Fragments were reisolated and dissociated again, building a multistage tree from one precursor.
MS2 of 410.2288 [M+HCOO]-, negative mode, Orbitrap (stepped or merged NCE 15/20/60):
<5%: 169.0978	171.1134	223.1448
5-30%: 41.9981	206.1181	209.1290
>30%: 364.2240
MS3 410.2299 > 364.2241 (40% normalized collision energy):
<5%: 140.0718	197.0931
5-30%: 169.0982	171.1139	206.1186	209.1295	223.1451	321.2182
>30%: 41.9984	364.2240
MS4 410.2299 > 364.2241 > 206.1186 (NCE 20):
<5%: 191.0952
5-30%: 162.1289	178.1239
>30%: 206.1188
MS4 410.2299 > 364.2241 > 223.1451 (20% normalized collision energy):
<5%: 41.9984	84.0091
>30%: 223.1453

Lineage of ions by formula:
C20H32N3O6- -(CH2O2)-> C19H30N3O4- -(C7H14N2O2)-> C12H16NO2-
C20H32N3O6- -(CH2O2)-> C19H30N3O4- -(C7H11NO2)-> C12H19N2O2-
1. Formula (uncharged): C19H31N3O4
2. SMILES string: CC1CC(C)(C)CC2(C1)NC(=O)N(CC(=O)NC(C)(CO)C1CC1)C2=O
